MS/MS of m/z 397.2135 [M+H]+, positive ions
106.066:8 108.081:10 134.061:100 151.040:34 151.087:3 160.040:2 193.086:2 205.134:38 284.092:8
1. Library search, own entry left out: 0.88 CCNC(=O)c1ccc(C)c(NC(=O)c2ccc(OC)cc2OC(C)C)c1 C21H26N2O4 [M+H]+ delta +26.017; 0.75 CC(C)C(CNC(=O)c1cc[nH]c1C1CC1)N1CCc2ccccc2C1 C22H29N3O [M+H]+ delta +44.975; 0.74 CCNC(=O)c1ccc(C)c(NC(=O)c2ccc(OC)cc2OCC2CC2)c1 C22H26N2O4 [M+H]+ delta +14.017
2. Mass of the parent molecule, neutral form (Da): 396.2049
3. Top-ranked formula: C23H28N2O4
4. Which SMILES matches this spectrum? COc1ccc(C(=O)Nc2cc(C(=O)NCC3CC3)ccc2C)c(OC(C)C)c1
5. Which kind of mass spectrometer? Bruker timsTOF Pro 2
6. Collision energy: 40 eV
7. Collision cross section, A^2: 209.5
